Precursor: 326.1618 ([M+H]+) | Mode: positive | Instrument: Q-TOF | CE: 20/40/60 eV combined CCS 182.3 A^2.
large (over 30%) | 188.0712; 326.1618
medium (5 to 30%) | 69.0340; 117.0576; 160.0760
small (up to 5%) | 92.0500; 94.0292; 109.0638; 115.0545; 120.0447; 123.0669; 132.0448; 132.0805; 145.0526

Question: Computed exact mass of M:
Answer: 325.1539
Question: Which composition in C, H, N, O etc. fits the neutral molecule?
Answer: C17H19N5O2
Question: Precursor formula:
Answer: C17H20N5O2+
Question: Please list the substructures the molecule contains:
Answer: amide, benzene ring, pyrimidine
Question: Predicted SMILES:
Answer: c1ccc(C(=O)Nc2cncnc2N(C)C)cc1NC(=O)C1CC1
Question: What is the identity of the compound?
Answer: 3-cyclopropaneamido-N-[4-(dimethylamino)pyrimidin-5-yl]benzamide
